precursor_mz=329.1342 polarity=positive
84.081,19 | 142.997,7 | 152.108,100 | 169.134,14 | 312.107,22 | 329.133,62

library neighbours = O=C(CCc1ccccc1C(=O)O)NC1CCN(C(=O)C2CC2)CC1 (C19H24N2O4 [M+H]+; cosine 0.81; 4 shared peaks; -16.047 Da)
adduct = [M+H]+
neutral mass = 328.1257
formula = C15H21FN2O3S
fragments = 312.107 C15H19FNO3S+; 169.134 C9H17N2O+; 142.997 C6H4FOS+; 84.081 C5H10N+
groups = amide; sulfone; primary amine; benzene ring; pyrrolidine; aryl fluoride
smiles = CC(CC(=O)N1CCCC1CN)S(=O)(=O)c1ccc(F)cc1
name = 1-[2-(aminomethyl)pyrrolidin-1-yl]-3-(4-fluorobenzenesulfonyl)butan-1-one
instrument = Bruker timsTOF Pro 2
collision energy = stepped 20/40/60 eV
ccs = 171.1
